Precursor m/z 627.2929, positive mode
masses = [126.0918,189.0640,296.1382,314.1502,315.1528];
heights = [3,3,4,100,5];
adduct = [2M+H]+
formula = C17H19N3O3
fragments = 314.1502 C17H20N3O3+, 296.1382 C17H18N3O2+
smiles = CC(CN(C(=O)c1ccc(-n2cccn2)cc1)C1CC1)C(=O)O
instrument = Bruker timsTOF Pro 2
collision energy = 20 eV
ccs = 238.2
